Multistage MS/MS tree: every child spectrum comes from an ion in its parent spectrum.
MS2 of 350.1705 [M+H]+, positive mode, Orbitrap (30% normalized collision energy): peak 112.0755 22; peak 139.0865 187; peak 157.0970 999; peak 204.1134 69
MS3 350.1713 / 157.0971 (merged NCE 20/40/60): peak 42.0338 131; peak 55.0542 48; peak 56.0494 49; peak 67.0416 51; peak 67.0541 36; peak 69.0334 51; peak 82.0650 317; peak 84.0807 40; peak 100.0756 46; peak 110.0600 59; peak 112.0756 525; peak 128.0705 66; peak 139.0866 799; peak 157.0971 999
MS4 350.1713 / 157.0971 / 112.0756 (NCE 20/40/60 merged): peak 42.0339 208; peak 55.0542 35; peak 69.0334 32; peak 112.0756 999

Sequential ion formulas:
C17H24N3O5+, minus C10H11NO3 gives C7H13N2O2+, minus CH3NO gives C6H10NO+
Molecular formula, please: C17H23N3O5
Compound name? methyl 2-[2-(3-carbamoyl-3-hydroxypiperidin-1-yl)-N-methylacetamido]benzoate
Assigned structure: COC(=O)c1ccccc1N(C)C(=O)CN1CCCC(O)(C(N)=O)C1
